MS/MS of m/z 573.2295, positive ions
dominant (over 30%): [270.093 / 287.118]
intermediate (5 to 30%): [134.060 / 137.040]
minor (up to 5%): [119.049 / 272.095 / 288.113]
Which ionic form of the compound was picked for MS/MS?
[2M+H]+
Molecular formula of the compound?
C16H15FN2O2
Annotate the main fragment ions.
137.040 C8H6FO+; 134.060 C8H8NO+
Structure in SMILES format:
NC(=O)c1cccc(CNC(=O)c2cc(F)ccc2C)c1
Which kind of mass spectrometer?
Bruker timsTOF Pro 2
Collision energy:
20/40/60 eV combined
CCS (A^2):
235.7
